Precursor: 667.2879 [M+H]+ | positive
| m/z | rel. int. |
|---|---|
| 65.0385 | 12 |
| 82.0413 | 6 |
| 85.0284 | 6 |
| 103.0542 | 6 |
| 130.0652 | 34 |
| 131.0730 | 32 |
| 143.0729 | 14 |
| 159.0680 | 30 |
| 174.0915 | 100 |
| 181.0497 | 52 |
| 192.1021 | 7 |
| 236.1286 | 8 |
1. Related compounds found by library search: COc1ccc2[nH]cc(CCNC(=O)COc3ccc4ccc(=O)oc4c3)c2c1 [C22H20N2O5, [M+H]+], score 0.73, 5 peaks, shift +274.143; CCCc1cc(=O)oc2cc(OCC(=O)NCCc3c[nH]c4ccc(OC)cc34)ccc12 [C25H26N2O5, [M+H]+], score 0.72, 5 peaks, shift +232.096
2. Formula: C35H42N2O11
3. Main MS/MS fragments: 181.0497 C9H9O4+, 174.0915 C11H12NO+, 159.0680 C10H9NO+, 131.0730 C9H9N+, 130.0652 C9H8N+
4. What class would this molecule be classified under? Alkaloids and derivatives > Yohimbine alkaloids
5. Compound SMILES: CCOC(=O)Oc1c(OC)cc(C(=O)OC2CC3CN4CCc5c([nH]c6cc(OC)ccc56)C4CC3C(C(=O)OC)C2OC)cc1OC
6. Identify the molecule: syrosingopine
7. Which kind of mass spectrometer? Orbitrap ID-X, MSn scans merged into one pseudo-MS2
8. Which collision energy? stepped or merged NCE 20/40/45/60
